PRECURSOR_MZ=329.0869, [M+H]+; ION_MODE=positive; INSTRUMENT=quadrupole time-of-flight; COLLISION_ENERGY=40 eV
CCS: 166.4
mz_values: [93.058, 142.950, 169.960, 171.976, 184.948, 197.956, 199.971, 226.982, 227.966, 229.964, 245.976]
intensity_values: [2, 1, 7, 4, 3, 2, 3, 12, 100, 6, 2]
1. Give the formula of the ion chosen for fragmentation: C14H22BrN2O2+
2. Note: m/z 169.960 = C6H5BrN+
3. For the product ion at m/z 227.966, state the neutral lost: C6H15N
4. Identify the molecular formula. C14H21BrN2O2
5. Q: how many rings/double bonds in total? 5
6. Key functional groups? amide, pyridine, aryl bromide
7. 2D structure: c1(Br)cc(C(=O)N(C(C)C)C(C)C)c(=O)n(C)c1C
